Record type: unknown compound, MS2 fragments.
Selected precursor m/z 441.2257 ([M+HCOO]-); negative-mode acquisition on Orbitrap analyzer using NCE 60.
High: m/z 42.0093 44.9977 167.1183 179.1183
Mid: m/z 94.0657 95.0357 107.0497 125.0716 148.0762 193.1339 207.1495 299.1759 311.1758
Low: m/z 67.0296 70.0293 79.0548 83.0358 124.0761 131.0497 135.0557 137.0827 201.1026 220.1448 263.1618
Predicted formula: C21H28N6O2. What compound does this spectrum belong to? N-[1-(3-phenylpropanoyl)piperidin-4-yl]-5H,6H,7H,8H,9H-[1,2,3,4]tetrazolo[1,5-a]azepine-7-carboxamide. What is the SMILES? O=C(NC1CCN(C(=O)CCc2ccccc2)CC1)C1CCc2nnnn2CC1.
